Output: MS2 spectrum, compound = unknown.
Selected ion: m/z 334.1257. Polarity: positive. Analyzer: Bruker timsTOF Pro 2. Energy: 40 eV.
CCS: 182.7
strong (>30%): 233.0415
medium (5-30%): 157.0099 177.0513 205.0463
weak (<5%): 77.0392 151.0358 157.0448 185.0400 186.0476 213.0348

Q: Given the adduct [M+H]+, what is the neutral mass? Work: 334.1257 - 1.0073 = 333.1184 Da.
Neutral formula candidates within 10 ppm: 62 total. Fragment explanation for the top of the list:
C13H15N7O4 -0.4 ppm, 98%
C13H23N3O3S2 +1.0 ppm, 100%
C18H17F2NO3 +2.3 ppm, 100%
C12H19N3O8 +3.6 ppm, 100%
On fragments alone C18H17F2NO3 and C12H19N3O8 are a draw. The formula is C18H17F2NO3 (+2.3 ppm, RDBE 10).
Product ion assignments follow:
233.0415 C13H7F2O2+, loss of C5H11NO
205.0463 C12H7F2O+, loss of C6H11NO2
177.0513 C11H7F2+, loss of C7H11NO3
157.0099 C7H3F2O2+, loss of C11H15NO
Substructure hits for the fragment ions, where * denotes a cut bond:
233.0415 *C(=O)c1cc(F)c(Oc2ccccc2)c(F)c1
205.0463 *c1cc(F)c(Oc2ccccc2)c(F)c1
157.0099 *Oc1c(F)cc(C(*)=O)cc1F
Confirmed: c1(C(=O)NCC2(O)CCC2)cc(F)c(Oc2ccccc2)c(F)c1 (C18H17F2NO3).
